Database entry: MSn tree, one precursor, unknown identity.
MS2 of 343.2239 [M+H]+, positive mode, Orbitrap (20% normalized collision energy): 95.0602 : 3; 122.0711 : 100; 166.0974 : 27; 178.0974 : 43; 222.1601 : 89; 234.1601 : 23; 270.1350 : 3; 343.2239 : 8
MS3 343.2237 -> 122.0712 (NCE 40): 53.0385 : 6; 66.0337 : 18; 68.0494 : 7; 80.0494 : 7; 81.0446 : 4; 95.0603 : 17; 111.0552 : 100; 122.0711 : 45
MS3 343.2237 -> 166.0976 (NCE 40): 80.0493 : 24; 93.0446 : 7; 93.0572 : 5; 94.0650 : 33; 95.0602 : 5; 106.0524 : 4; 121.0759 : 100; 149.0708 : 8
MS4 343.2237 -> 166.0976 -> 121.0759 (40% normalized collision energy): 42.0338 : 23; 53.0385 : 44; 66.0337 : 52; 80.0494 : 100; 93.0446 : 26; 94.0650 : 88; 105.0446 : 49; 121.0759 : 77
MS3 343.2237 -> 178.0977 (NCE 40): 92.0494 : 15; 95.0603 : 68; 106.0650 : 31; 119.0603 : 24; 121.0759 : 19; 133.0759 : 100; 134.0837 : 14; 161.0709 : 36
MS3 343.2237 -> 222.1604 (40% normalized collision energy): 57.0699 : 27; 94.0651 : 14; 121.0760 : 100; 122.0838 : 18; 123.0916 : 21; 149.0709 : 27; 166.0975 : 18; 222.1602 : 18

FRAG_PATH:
C18H27N6O+ -(C12H19N3O)-> C6H8N3+
C18H27N6O+ -(C10H15N3)-> C8H12N3O+ -(CH3NO)-> C7H9N2+
C18H27N6O+ -(C9H15N3)-> C9H12N3O+
C18H27N6O+ -(C6H7N3)-> C12H20N3O+
{"formula": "C18H26N6O", "smiles": "Cc1cnc(NCC2CC(=O)N(C(C)(C)C)C2c2cnn(C)c2)nc1"}
